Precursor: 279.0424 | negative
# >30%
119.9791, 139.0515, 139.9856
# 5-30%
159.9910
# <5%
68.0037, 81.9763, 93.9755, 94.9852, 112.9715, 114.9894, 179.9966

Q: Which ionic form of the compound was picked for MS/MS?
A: [M-H]-
Q: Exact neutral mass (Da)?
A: 280.0493
Q: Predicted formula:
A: C10H11F3N2O2S
Q: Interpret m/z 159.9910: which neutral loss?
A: C5H8FO2
Q: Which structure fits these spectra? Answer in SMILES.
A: Cc1nc(NC(=O)C2CCCO2)sc1C(F)(F)F
Q: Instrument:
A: Bruker timsTOF Pro 2
Q: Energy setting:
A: 60 eV
Q: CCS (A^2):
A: 156.5
